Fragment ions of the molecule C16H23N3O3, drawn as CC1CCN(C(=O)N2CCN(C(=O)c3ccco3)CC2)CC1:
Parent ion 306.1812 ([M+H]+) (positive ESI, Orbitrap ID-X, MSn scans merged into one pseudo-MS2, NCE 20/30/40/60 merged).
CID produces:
• 41.0386[23]
• 55.0541[631]
• 56.0131[60]
• 83.0853[179]
• 84.0805[36]
• 95.0124[114]
• 126.0909[1000]
• 306.1803[86]
